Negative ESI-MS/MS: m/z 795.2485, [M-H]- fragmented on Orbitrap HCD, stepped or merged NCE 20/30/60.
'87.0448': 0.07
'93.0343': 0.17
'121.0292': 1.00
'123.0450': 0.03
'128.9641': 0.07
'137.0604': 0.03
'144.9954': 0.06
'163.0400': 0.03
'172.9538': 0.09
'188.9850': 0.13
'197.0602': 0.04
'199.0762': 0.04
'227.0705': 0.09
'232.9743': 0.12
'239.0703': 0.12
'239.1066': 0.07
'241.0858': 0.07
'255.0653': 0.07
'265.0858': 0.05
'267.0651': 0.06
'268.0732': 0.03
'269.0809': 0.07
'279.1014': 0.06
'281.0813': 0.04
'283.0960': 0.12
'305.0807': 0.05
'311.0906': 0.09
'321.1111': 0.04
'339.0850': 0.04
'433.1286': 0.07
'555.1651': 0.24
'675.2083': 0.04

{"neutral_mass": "796.2578", "formula": "C40H44O17", "class": "Stilbene glycosides", "smiles": "OCC1OC(c2c(O)cc(C3C(c4ccc(O)cc4)OC(c4ccc(O)cc4)C3c3cc(O)c(C4OC(CO)C(O)C(O)C4O)c(O)c3)cc2O)C(O)C(O)C1O", "name": "challenge-187"}
